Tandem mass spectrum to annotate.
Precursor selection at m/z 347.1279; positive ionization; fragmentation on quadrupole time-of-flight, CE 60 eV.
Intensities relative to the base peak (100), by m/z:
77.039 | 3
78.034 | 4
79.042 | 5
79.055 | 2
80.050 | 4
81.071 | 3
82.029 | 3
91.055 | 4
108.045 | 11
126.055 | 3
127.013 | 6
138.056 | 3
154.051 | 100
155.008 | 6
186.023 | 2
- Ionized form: [M+H]+
- Deduce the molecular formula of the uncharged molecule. C14H22N2O6S
- Structural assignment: COC(=O)c1cc(S(=O)(=O)NCC2(CCO)CCOC2)cn1C
